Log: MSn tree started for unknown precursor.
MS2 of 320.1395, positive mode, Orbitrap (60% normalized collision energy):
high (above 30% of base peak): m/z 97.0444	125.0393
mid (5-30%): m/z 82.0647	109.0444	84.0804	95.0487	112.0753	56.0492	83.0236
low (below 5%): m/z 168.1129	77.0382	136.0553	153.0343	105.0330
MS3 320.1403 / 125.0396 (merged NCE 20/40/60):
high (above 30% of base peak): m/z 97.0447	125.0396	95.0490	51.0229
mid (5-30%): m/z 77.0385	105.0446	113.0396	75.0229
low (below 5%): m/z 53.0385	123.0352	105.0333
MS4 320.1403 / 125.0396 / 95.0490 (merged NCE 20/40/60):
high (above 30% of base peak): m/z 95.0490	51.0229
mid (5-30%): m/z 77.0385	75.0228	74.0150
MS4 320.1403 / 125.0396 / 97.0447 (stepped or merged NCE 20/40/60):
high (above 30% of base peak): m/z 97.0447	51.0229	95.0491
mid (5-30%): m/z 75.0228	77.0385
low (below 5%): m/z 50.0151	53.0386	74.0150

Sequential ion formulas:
C16H19FN3O3+, minus C9H13N3O2 gives C7H6FO+, minus CO gives C6H6F+
{"adduct": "[M+H]+", "formula": "C16H18FN3O3", "smiles": "Cc1noc(C2CCN(C(C(=O)O)c3ccccc3F)CC2)n1"}
